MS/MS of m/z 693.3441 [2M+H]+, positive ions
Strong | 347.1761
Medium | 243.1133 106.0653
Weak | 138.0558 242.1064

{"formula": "C22H22N2O2", "fragments": "347.1761 C22H23N2O2+; 243.1133 C14H15N2O2+; 106.0653 C7H8N+", "groups": "amide; benzene ring; pyridine", "smiles": "CC(Oc1ccc(C(=O)NCCc2cccnc2)cc1)c1ccccc1", "instrument": "Bruker timsTOF Pro 2", "collision_energy": "stepped 20/40/60 eV", "ccs": "251.3"}
